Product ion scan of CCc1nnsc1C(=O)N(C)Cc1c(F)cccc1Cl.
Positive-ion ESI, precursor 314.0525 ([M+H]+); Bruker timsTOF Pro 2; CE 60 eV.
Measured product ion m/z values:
{"ms2": [[83.031, 28], [107.030, 157], [108.037, 99], [116.991, 48], [143.006, 1000]]}
CCS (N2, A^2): 164.3
